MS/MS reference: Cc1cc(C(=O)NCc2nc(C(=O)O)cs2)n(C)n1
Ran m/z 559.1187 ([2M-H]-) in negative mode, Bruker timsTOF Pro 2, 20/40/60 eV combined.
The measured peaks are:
Mass: 70.983 71.991 162.066 194.039 235.066 279.056
I: 2 11 12 44 90 100
Ion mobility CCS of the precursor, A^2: 224.1
